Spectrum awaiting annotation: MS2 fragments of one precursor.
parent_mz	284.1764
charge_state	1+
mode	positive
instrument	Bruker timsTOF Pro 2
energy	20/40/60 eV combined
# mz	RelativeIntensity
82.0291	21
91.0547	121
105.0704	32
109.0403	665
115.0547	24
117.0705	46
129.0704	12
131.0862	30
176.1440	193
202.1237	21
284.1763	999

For [M+H]+ the neutral molecule weighs 284.1764 - 1.0073 = 283.1691.
Considering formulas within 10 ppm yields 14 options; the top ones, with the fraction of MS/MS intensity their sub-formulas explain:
C9H23ClFN7 +1.3 ppm, 76%
C14H22FN3O2 -1.7 ppm, 95%
C17H21N3O +2.3 ppm, 100%
C10H18FN9 +7.8 ppm, 39%
C14H25N3OS -9.6 ppm, 95%
The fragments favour C17H21N3O (+2.3 ppm; RDBE 9).
Candidate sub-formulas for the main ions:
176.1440 C12H18N+, loss of C5H4N2O
131.0862 C10H11+, loss of C7H11N3O
117.0705 C9H9+, loss of C8H13N3O
109.0403 C5H5N2O+, loss of C12H17N
105.0704 C8H9+, loss of C9H13N3O
91.0547 C7H7+, loss of C10H15N3O; benzyl/tropylium
Cleaved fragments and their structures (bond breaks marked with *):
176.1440 *N1CCCC(c2ccccc2)CC1
109.0403 *C(=O)c1cn[nH]c1C
91.0547 *C(*)c1ccccc1
These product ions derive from Cc1[nH]ncc1C(=O)N1CCCC(c2ccccc2)CC1, molecular formula C17H21N3O.
